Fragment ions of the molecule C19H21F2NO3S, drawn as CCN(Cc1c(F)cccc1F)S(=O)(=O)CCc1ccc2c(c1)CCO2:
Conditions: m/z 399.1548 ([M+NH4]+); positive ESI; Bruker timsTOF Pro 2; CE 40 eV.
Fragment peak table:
MZ:
147.0795; 154.0221; 179.0395
Relative intensity:
100; 3; 11
label:
C10H11O+; -; -
Collision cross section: 266.8
